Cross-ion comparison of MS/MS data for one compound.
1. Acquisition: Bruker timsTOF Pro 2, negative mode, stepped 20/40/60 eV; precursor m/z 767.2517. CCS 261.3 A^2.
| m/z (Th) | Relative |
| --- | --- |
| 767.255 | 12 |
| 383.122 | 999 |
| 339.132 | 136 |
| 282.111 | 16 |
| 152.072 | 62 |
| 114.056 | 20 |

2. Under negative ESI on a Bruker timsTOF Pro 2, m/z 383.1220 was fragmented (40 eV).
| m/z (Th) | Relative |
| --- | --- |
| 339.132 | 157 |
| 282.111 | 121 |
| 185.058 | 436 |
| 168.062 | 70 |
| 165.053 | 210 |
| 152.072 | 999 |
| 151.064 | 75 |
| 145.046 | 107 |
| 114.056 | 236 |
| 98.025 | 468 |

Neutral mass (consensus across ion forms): 384.1295 from 767.2517 as [2M-H]-; 384.1293 from 383.1220 as [M-H]-
1. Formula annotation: C18H19F3N2O4
2. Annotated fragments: from the [M-H]- precursor, 339.132 C17H18F3N2O2-; 282.111 C15H15F3NO-; 185.058 C10H8F3-; 114.056 C5H8NO2-; 98.025 C4H4NO2-
3. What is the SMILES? CN1C(=O)CC(C(=O)N2CCC(C(=O)O)C2)C1c1ccc(C(F)(F)F)cc1
